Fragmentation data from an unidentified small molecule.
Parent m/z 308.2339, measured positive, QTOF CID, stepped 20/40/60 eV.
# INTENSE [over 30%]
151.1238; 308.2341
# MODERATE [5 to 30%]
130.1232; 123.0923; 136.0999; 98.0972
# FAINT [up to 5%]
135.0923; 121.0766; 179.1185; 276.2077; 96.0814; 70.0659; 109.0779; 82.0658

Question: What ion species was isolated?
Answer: [M+H]+
Question: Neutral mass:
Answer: 307.2260
Question: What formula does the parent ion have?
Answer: C17H30N3O2+
Question: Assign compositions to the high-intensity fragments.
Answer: 151.1238 C9H15N2+; 136.0999 C8H12N2+; 130.1232 C7H16NO+; 123.0923 C7H11N2+; 98.0972 C6H12N+
Question: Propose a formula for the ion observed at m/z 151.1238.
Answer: C9H15N2+
Question: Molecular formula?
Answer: C17H29N3O2
Question: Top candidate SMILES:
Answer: n1(C)nc(CC)c(CC(=O)N2CCCCC2COC)c1CC
